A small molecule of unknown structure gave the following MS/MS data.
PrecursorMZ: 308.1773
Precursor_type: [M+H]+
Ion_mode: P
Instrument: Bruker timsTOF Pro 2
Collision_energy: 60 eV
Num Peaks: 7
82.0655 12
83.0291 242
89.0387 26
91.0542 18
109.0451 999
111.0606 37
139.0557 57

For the [M+H]+ case the neutral comes to 308.1773 - 1.0073 = 307.1700 Da.
Of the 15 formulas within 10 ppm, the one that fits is C16H22FN3O2 (+1.4 ppm, RDBE 7).
Given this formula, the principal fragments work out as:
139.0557 C8H8FO+, loss of C8H15N3O
111.0606 C7H8F+, loss of C9H15N3O2
109.0451 C7H6F+, loss of C9H17N3O2; fluorobenzyl
83.0291 C5H4F+, loss of C11H19N3O2
Possible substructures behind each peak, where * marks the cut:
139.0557 *Cc1cc(F)ccc1OC
111.0606 *Cc1cc(F)ccc1*
109.0451 *Cc1cc(F)ccc1*
Taken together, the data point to c1cc(OC)c(CN2CCC(N3CCNC3=O)CC2)cc1F (C16H22FN3O2).
